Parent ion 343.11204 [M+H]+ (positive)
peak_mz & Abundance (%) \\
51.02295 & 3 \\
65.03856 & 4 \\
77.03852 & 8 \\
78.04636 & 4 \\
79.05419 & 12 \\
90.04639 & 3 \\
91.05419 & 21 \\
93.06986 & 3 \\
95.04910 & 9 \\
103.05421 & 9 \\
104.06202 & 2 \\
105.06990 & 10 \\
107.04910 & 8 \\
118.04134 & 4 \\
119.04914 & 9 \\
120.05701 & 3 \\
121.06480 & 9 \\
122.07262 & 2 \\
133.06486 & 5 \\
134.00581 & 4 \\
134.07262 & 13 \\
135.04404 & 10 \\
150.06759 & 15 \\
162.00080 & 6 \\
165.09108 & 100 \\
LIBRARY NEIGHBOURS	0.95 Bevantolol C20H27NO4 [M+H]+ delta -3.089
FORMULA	C18H18N2O3S
FRAGMENTS	165.09108 C10H13O2+, 150.06759 C9H10O2+, 91.05419 C7H7+
DIAGNOSTIC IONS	91.05419 = benzyl/tropylium, 77.03852 = phenyl
RDBE	11
GROUPS	amide; methoxy; benzene ring; thiazole
SMILES	c1(OC)cc(C(C)NC(=O)c2ccc3ncsc3c2)ccc1OC
INSTRUMENT	Orbitrap ID-X, MSn scans merged into one pseudo-MS2
COLLISION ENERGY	NCE 15/20/40/60 merged
